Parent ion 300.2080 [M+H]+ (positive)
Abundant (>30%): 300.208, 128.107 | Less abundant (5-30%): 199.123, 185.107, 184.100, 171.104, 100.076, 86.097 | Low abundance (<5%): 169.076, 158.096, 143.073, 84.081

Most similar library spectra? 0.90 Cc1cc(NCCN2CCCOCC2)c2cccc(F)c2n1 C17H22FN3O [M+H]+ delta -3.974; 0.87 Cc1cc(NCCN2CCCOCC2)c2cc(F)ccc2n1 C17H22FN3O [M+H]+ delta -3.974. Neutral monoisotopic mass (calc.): 299.1998. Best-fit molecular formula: C18H25N3O. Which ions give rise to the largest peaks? 199.123 C13H15N2+; 185.107 C12H13N2+; 184.100 C12H12N2+; 158.096 C11H12N+; 128.107 C7H14NO+; 100.076 C5H10NO+; 86.097 C5H12N+; 84.081 C5H10N+. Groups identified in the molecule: tertiary amine, benzene ring, pyridine. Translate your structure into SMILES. CCc1cc(NCCN2CCCOCC2)c2ccccc2n1. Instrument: Bruker timsTOF Pro 2. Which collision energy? 20/40/60 eV combined. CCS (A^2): 174.7.
